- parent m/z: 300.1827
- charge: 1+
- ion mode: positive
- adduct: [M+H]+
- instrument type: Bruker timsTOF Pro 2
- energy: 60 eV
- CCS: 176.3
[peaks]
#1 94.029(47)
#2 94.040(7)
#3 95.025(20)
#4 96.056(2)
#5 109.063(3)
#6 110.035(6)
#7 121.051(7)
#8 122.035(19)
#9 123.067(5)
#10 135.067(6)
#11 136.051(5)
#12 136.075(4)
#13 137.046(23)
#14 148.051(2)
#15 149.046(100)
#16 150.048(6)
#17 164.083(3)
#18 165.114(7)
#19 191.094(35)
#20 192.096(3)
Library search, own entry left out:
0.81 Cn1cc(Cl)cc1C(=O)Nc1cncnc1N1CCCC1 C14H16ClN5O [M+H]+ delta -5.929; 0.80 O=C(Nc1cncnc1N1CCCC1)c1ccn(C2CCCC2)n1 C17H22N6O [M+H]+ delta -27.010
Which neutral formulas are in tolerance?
C8H23ClFN9 (+1.8 ppm), C16H21N5O (+2.7 ppm), C14H26N3O2P (-2.8 ppm), C15H26ClN3O (-3.4 ppm), C12H27ClFN3O2 (-7.2 ppm); 15 CHNOPSFCl formulas within 10 ppm
Empirical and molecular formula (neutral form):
C16H21N5O
Peak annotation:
191.094 C9H11N4O+; 149.046 C6H5N4O+; 137.046 C5H5N4O+; 122.035 C5H4N3O+; 94.029 C5H4NO+
Inferred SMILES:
c1ccc(C(=O)Nc2cncnc2N2CCCC2)n1C(C)C
What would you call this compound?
1-(propan-2-yl)-N-[4-(pyrrolidin-1-yl)pyrimidin-5-yl]-1H-pyrrole-2-carboxamide
